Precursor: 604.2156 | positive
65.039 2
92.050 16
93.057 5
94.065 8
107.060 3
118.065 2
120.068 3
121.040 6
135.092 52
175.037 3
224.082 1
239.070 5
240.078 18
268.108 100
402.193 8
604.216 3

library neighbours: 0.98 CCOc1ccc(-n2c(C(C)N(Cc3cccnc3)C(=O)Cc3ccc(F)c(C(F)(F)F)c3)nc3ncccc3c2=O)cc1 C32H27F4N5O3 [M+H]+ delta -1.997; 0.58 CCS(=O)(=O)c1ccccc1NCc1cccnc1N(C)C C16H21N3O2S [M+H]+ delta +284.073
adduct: [M+H]+
candidate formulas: C22H39Cl2N5O10 (+1.5 ppm), C32H28F3N5O4 (-1.7 ppm), C17H35ClF4N9O6P (+1.8 ppm); 328 CHNOPSFCl formulas within 5 ppm
formula: C32H28F3N5O4
precursor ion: C32H29F3N5O4+
groups: amide, benzene ring, pyridine, pyrimidine, trifluoromethyl
smiles: n1(-c2ccc(OCC)cc2)c(C(C)N(Cc2cccnc2)C(=O)Cc2ccc(OC(F)(F)F)cc2)nc2ncccc2c1=O
instrument: Orbitrap ID-X
collision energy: merged NCE 20/30/60
